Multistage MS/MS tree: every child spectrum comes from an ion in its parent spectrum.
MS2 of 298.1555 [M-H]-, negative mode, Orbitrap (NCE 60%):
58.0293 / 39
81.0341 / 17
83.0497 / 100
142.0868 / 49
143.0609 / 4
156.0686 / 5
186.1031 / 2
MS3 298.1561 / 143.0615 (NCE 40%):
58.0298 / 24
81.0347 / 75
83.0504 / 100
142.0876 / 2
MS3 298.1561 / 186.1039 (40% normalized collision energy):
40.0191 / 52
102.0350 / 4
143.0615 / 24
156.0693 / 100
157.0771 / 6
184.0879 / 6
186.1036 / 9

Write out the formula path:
C17H20N3O2-, minus C8H13NO2 gives C9H7N2-
C17H20N3O2-, minus C6H8O2 gives C11H12N3-
formula	C17H21N3O2
smiles	CN(Cc1cc(-c2ccccc2)n[nH]1)C(=O)C1(O)CCCC1
